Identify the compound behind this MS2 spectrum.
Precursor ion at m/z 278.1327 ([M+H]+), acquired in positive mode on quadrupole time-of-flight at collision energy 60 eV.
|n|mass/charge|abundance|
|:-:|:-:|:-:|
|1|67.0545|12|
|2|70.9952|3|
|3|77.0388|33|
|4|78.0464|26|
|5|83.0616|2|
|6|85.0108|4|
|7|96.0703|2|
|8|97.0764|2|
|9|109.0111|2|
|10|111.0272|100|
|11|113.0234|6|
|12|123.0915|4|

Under [M+H]+, neutral M equals 278.1327 - 1.0073 = 277.1254 Da.
Formula: C14H19N3OS, +1.9 ppm, RDBE 7 (one of 21 candidates at 10 ppm).
Annotated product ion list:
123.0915 C7H11N2+, loss of C7H9NOS
111.0272 C6H7S+, loss of C8H13N3O
85.0108 C4H5S+, loss of C10H15N3O
Matched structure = (2S,3S)-2-(1-methyl-1H-imidazol-2-yl)-N-[(5-methylthiophen-2-yl)methyl]oxolan-3-amine, C14H19N3OS, Cc1ccc(CNC2CCOC2c2nccn2C)s1
